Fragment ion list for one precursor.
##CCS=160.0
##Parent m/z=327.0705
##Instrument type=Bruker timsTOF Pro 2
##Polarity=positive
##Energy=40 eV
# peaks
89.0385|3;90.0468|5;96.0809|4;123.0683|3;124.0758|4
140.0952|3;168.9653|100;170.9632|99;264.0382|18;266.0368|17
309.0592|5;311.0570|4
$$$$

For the [M+H]+ case the neutral comes to 327.0705 - 1.0073 = 326.0632 Da.
The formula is C14H19BrN2O2 (+0.7 ppm, RDBE 6).
Subformula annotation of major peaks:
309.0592 C14H18BrN2O+, loss of water (H2O)
264.0382 C13H15BrN+, loss of CH5NO2
168.9653 C7H6Br+, loss of C7H14N2O2
124.0758 C7H10NO+, loss of C7H10BrNO
96.0809 C6H10N+, loss of C8H10BrNO2
90.0468 C7H6+, loss of C7H14BrN2O2
The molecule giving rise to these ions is c1(Br)ccccc1CN1CCCC(O)(CC(N)=O)C1 (C14H19BrN2O2).
